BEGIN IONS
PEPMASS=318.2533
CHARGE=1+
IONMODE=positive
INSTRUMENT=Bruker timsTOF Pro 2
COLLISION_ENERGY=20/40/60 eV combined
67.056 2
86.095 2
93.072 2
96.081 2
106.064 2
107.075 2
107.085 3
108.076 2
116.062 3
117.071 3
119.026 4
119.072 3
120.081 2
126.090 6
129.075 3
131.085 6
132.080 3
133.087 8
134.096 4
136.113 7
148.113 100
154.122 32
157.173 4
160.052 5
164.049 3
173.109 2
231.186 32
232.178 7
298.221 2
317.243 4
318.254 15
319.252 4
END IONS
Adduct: [M+H]+
Formula: C19H31N3O
Smiles: CC(C)c1ccc(CNC2CCCC2N2CCC(O)C2)c(C)n1
